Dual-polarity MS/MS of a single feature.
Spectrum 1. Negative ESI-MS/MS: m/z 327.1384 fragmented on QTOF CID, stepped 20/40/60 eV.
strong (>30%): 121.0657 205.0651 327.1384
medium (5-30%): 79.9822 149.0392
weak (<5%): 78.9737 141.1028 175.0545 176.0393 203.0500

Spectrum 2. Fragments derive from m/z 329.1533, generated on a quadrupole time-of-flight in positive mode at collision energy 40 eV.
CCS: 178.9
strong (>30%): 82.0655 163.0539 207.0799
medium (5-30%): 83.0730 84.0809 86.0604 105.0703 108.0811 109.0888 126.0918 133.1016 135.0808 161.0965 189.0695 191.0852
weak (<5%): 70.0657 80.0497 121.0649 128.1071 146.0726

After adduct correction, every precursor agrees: 328.1457 from 327.1384 as [M-H]-; 328.1460 from 329.1533 as [M+H]+.
1. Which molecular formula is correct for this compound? C15H24N2O4S
2. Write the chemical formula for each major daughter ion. from the [M-H]- precursor, 205.0651 C7H13N2O3S-, 149.0392 C4H9N2O2S-, 121.0657 C8H9O-, 79.9822 H2NO2S-
3. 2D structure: Cc1ccc(C)c(OCC(O)CN2CCC(S(N)(=O)=O)C2)c1
